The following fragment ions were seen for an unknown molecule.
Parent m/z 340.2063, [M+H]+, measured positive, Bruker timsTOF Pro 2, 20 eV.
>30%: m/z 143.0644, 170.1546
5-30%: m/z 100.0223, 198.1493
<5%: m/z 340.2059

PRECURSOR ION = C17H30N3O2S+
FRAGMENTS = 198.1493 C11H20NO2+; 170.1546 C10H20NO+; 143.0644 C6H11N2S+; 100.0223 C4H6NS+
FORMULA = C17H29N3O2S
GROUPS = amide, thiazole
SMILES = CC(C)CC(NC(=O)C(C)(C)C)C(=O)N(C)CCc1nccs1
